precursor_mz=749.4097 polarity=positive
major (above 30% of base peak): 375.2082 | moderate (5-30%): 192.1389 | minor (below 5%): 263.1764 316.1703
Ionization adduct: [2M+H]+. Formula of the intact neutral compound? C21H27FN2O3. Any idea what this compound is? 3-acetamido-N-[2-(2-fluorophenoxy)ethyl]adamantane-1-carboxamide. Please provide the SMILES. CC(=O)NC12CC3CC(C1)CC(C(=O)NCCOc1ccccc1F)(C3)C2. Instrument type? Bruker timsTOF Pro 2. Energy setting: 40 eV. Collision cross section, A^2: 274.1.
